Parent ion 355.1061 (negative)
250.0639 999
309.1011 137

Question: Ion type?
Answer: [M+HCOO]-
Question: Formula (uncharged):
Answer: C15H19ClN2O3
Question: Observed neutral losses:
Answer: CH2O2 (formic acid from the adduct) to 309.1011
Question: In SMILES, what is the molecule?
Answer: Cc1cc(Cl)ccc1C(=O)N1CCCC(O)(CC(N)=O)C1
Question: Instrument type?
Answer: Bruker timsTOF Pro 2
Question: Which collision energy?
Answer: 20 eV
Question: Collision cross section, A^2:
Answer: 179.0
